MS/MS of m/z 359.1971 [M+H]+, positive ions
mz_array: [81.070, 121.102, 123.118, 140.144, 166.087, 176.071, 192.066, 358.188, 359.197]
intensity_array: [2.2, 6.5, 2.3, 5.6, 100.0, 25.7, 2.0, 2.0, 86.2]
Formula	C20H26N2O4
Fragments	176.071 C10H10NO2+; 166.087 C9H12NO2+; 140.144 C9H18N+; 121.102 C9H13+
Groups	amide, benzene ring
Smiles	O=C(NCCC1CC2CCC1C2)C(=O)Nc1ccc2c(c1)OCCCO2
Instrument	Bruker timsTOF Pro 2
Collision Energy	20 eV
Ccs	184.3
